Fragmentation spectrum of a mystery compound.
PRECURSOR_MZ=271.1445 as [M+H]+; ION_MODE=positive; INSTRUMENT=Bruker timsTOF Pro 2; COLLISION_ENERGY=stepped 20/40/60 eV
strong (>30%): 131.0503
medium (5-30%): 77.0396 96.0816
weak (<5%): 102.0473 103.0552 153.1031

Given [M+H]+, one obtains M = 271.1445 - 1.0073 = 270.1372 Da.
Accurate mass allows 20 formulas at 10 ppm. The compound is C16H18N2O2 (+1.5 ppm, 9 rings plus double bonds).
Working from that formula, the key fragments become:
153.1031 C8H13N2O+, loss of C8H6O
131.0503 C9H7O+, loss of C7H12N2O
103.0552 C8H7+, loss of C8H12N2O2
96.0816 C6H10N+, loss of C10H9NO2
77.0396 C6H5+, loss of C10H14N2O2; phenyl
Substructures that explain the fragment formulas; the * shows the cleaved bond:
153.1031 *CNC(=O)C(C#N)(CC)CC
131.0503 *Cc1cccc2occc12
96.0816 *C(C#N)(CC)CC
Assigned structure CCC(C#N)(CC)C(=O)NCc1cccc2occc12; molecular formula C16H18N2O2.
